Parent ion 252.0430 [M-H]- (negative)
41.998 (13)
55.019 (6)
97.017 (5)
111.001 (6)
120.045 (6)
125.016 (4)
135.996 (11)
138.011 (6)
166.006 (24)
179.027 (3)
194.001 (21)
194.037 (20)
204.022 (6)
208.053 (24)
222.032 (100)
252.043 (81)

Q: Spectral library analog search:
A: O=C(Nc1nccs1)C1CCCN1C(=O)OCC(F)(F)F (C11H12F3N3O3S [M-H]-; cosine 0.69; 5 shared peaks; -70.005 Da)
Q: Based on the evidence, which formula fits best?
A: C12H12ClNO3
Q: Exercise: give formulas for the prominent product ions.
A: 222.032 C11H9ClNO2-, 208.053 C11H11ClNO-, 194.037 C10H9ClNO-, 166.006 C8H5ClNO-, 41.998 CNO-
Q: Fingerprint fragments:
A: 41.998 = cyanate
Q: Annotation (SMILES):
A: O=C(O)C1CC(=O)N(Cc2ccc(Cl)cc2)C1
Q: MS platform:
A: Orbitrap ID-X, MSn scans merged into one pseudo-MS2
Q: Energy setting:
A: merged NCE 20/30/40/60
